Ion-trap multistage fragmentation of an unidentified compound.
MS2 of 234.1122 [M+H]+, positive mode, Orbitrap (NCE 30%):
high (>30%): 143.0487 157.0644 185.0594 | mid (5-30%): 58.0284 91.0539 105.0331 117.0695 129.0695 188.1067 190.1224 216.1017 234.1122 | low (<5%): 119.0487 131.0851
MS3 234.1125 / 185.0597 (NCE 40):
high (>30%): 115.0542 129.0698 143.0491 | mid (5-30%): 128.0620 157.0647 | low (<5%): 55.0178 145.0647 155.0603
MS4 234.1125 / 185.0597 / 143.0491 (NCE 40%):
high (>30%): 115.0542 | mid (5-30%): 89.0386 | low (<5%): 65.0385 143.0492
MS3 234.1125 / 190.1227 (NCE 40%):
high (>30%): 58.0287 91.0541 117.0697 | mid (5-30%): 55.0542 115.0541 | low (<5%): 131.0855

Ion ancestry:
C13H16NO3+, minus CH7NO gives C12H9O2+, minus C2H2O gives C10H7O+
C13H16NO3+, minus CO2 gives C12H16NO+
{"formula": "C13H15NO3", "class": "Piperidines", "smiles": "CN1C(=O)CCC(C(=O)O)C1c1ccccc1"}
